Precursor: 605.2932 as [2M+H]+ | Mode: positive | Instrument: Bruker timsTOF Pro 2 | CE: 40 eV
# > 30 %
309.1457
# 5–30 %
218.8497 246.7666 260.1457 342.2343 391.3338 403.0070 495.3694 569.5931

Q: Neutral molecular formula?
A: C17H19FN2O2
